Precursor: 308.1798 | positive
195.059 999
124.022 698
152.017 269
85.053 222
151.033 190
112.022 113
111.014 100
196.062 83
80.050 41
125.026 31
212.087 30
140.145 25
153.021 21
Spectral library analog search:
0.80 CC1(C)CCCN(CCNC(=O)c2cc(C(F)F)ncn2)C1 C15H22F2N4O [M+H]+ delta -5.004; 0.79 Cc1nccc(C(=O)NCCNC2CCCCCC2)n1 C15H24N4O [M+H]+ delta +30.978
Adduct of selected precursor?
[M+H]+
What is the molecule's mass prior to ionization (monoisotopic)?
307.1718
Candidate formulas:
C13H26FN3O2S (-1.5 ppm), C16H25N3OS (+2.2 ppm), C18H26ClNO (+7.3 ppm), C17H26NO2P (+7.8 ppm); 18 CHNOPSFCl formulas within 10 ppm
Which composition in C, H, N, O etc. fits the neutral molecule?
C16H25N3OS
Deduce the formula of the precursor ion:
C16H26N3OS+
What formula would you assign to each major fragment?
195.059 C9H11N2OS+; 152.017 C7H6NOS+; 151.033 C7H7N2S+; 124.022 C6H6NS+; 112.022 C5H6NS+; 111.014 C5H5NS+; 85.053 C4H7NO+; 80.050 C5H6N+
Annotated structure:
O=C(CSc1ccncc1)NCCNC1CCCCCC1
Instrument:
Bruker timsTOF Pro 2
Collision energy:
40 eV
Collision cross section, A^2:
173.6
